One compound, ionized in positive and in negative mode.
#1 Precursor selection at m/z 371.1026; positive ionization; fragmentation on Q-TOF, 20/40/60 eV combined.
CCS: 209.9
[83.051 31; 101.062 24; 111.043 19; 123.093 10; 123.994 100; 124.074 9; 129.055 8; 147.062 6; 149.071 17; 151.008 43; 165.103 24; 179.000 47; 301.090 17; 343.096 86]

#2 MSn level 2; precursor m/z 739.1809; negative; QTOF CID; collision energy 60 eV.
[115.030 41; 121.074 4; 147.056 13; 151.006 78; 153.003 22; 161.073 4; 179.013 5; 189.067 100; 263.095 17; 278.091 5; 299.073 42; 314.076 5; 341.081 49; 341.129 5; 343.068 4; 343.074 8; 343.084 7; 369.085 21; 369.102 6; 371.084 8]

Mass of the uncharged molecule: 370.0953 from 371.1026 as [M+H]+; 370.0941 from 739.1809 as [2M-H]-.
1. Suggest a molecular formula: C17H15ClN6O2
2. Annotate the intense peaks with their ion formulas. from the [2M-H]- precursor, 189.067 C10H9N2O2-; 161.073 C9H9N2O-; 147.056 C8H7N2O-
3. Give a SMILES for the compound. CC(=O)Nc1cc(NC(=O)c2ccc(-n3cnnn3)cc2Cl)ccc1C
4. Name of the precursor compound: 2-chloro-N-(3-acetamido-4-methylphenyl)-4-(1H-1,2,3,4-tetrazol-1-yl)benzamide
